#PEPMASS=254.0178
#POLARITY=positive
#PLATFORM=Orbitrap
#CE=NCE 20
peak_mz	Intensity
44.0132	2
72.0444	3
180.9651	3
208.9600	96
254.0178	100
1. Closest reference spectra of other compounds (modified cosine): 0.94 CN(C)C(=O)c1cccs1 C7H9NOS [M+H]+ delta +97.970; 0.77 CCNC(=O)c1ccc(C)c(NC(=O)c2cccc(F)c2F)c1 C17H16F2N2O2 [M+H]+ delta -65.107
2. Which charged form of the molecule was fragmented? [M+H]+
3. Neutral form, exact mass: 253.0102
4. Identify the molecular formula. C11H12BrNO
5. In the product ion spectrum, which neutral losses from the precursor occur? C2H7N (dimethylamine or ethylamine) to 208.9600
6. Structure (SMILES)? c1(Br)cccc(C=CC(=O)NCC)c1
7. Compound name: Cinromide
